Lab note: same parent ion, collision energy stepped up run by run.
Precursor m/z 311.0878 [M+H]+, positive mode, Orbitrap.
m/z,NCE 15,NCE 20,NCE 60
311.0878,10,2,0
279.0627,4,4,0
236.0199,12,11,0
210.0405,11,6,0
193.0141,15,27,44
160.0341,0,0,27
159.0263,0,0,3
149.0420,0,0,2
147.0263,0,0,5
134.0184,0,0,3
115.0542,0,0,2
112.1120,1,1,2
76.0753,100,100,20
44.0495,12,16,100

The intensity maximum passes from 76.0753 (C3H10NO+) at low energy to 44.0495 (C2H6N+) at high energy.
Question: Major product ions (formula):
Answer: 236.0199 C11H10NOS2+, 210.0405 C10H12NS2+, 193.0141 C10H9S2+, 76.0753 C3H10NO+, 44.0495 C2H6N+
Question: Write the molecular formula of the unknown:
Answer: C14H18N2O2S2
Question: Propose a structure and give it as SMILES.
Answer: COCCNC(=O)NCCc1ccc(-c2cccs2)s1
